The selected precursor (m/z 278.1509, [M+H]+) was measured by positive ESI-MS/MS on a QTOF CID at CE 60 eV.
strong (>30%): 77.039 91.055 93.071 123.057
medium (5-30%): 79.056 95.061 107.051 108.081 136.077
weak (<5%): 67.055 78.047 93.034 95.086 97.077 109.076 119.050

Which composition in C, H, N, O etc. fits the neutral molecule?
C14H19N3O3
Report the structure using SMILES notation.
Cc1cnn(C)c1C(=O)N1CCC2(C(=O)O)CCCC12
